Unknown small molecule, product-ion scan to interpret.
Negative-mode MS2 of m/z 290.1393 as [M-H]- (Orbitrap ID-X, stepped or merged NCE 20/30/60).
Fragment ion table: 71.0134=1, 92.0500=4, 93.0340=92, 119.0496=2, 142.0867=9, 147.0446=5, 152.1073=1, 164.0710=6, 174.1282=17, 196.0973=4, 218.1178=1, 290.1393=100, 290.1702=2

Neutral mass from [M-H]-: 290.1393 + 1.0073 = 291.1466 Da.
Mass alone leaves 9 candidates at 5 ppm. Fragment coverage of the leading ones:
C14H23F2NOS -0.9 ppm, 85%
C16H21NO4 -1.7 ppm, 100%
C10H22N5O3P +1.9 ppm, 96%
C9H18FN7O3 +3.6 ppm, 96%
C16H21NO4 is favoured by the fragmentation data (-1.7 ppm; RDBE 7).
Sub-formulas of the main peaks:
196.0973 C10H14NO3-, loss of C6H6O
174.1282 C12H16N-, loss of C4H4O4
164.0710 C9H10NO2-, loss of C7H10O2
147.0446 C9H7O2-, loss of C7H13NO2
142.0867 C7H12NO2-, loss of C9H8O2
93.0340 C6H5O-, loss of C10H15NO3
92.0500 C6H6N-, loss of C10H14O4
These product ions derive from c1cccc(OC(C)C(=O)N2CCC(CC(=O)O)CC2)c1, molecular formula C16H21NO4.
